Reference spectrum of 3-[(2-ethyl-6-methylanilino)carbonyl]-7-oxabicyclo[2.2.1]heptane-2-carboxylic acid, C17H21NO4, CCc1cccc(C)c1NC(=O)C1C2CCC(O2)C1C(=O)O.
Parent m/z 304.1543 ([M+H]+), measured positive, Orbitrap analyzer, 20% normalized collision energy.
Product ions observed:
79.0537|89
97.0643|147
123.0435|90
136.1116|565
141.0545|22
162.0912|29
169.0492|64
286.1440|999
304.1561|28
